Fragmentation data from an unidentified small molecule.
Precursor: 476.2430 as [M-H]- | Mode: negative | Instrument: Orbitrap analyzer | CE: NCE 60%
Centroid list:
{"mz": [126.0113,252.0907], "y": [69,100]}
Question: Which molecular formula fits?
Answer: C24H36ClN5O3
Question: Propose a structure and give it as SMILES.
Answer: CCC(CC)C(=O)N1CCC(NC(=O)N2CCN(CC(=O)Nc3ccccc3Cl)CC2)CC1
